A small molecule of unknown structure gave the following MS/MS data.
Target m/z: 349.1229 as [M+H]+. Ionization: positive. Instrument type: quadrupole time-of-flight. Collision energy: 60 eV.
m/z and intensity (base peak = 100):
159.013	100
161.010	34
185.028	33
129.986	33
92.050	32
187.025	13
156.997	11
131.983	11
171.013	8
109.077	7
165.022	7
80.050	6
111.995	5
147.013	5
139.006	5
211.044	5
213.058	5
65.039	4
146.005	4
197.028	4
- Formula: C17H18ClFN4O
- Please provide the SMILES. O=C(NCc1cccnc1)C1CCN(c2ncc(Cl)cc2F)CC1
